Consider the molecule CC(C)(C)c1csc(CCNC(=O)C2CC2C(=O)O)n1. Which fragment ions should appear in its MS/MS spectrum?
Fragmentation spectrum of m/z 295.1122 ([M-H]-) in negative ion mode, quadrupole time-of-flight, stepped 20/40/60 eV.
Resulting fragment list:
> peak_mz: 84.0457; int: 0.20
> peak_mz: 97.0001; int: 0.34
> peak_mz: 113.0435; int: 0.04
> peak_mz: 128.0356; int: 1.00
> peak_mz: 154.0699; int: 0.57
> peak_mz: 295.1133; int: 0.35
